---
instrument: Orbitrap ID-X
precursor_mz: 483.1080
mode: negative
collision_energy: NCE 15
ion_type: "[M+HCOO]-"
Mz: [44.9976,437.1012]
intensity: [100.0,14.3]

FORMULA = C22H19ClN4O4
SMILES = COc1cc(CNc2ccc(Cl)c(-c3nc4ncccc4o3)c2)ccc1OCC(N)=O
